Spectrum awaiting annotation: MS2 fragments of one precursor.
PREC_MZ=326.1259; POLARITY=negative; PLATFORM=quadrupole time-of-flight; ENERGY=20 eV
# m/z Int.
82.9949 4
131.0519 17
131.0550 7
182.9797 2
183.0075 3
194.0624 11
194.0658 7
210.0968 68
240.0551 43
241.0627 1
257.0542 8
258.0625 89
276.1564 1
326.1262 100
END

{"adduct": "[M-H]-", "precursor_ion": "C16H24NO2S2-", "formula": "C16H25NO2S2", "smiles": "CC(C)(C)C(NC(=O)CS(=O)C1CCCC1)c1cccs1", "name": "2-(cyclopentanesulfinyl)-N-[2,2-dimethyl-1-(thiophen-2-yl)propyl]acetamide"}
